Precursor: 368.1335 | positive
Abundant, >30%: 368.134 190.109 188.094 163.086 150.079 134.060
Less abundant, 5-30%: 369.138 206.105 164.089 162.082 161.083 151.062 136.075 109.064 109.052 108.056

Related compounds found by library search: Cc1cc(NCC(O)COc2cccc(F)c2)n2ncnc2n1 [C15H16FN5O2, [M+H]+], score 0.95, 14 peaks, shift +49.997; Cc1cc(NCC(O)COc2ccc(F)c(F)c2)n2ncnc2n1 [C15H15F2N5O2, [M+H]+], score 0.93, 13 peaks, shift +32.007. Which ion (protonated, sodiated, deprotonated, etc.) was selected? [M+H]+. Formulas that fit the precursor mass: C13H26ClN5OS2 (-1.4 ppm), C16H16F3N5O2 (+1.7 ppm), C12H18N9O3P (-2.2 ppm), C14H27ClN3O2PS (+3.3 ppm), C15H24Cl2FN3O2 (+8.9 ppm); 90 CHNOPSFCl formulas within 10 ppm. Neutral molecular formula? C16H16F3N5O2. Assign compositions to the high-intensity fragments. 136.075 C8H10NO+; 134.060 C8H8NO+; 109.064 C7H9O+. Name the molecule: 1-({5-methyl-[1,2,4]triazolo[1,5-a]pyrimidin-7-yl}amino)-3-[3-(trifluoromethyl)phenoxy]propan-2-ol. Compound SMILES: Cc1cc(NCC(O)COc2cccc(C(F)(F)F)c2)n2ncnc2n1. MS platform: Bruker timsTOF Pro 2. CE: 40 eV. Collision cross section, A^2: 176.4.
